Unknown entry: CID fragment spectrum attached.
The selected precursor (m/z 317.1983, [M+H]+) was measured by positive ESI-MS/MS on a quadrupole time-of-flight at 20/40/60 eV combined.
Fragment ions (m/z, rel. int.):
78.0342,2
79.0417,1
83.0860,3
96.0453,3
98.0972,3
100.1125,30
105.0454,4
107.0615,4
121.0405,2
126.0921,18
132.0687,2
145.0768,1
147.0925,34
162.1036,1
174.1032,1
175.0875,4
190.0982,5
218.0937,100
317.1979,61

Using [M+H]+, the arithmetic 317.1983 - 1.0073 gives 316.1910 Da for M.
At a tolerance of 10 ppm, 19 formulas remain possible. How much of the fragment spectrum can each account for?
C10H24N10S +1.3 ppm, 84%
C8H26FN8O2P +3.1 ppm, 84%
C17H24N4O2 +3.5 ppm, 100%
C12H25ClN8 +6.2 ppm, 68%
C10H21FN10O +8.3 ppm, 95%
Since C17H24N4O2 explains more fragment intensity than any rival, it was chosen (+3.5 ppm, RDBE 8).
Product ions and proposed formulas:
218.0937 C11H12N3O2+, loss of C6H13N
190.0982 C10H12N3O+, loss of C7H13NO
175.0875 C10H11N2O+, loss of C7H14N2O
147.0925 C9H11N2+, loss of C8H14N2O2
126.0921 C7H12NO+, loss of C10H13N3O
107.0615 C6H7N2+, loss of C11H18N2O2
100.1125 C6H14N+, loss of C11H11N3O2
This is 3-ethyl-N-[2-oxo-1-(pyridin-3-yl)piperidin-3-yl]pyrrolidine-1-carboxamide (C17H24N4O2): CCC1CCN(C(=O)NC2CCCN(c3cccnc3)C2=O)C1
